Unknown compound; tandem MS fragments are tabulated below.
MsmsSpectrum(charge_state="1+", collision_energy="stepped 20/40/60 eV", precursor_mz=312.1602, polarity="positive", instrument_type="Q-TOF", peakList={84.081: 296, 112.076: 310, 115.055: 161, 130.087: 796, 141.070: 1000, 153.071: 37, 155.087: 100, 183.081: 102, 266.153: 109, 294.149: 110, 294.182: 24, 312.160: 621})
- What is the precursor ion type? [M+H]+
- Which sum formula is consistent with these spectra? C19H21NO3
- Write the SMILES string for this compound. O=C(O)C1CCCN(C(=O)CCc2ccc3ccccc3c2)C1
